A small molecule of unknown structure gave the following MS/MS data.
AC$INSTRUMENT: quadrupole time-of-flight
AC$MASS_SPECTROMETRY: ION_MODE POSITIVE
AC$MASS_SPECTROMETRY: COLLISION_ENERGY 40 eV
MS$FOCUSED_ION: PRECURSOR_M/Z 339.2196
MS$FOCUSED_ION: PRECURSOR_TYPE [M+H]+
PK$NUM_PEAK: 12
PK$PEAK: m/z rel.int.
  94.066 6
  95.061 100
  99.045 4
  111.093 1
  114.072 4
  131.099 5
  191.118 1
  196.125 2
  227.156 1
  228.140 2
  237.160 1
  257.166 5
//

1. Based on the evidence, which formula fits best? C17H27FN4O2
2. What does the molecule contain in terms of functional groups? amide, tertiary amine, pyrrolidine, imidazole
3. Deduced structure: O=C(NCC1CC(F)CN1Cc1nccn1C)C1CC(OCC)C1
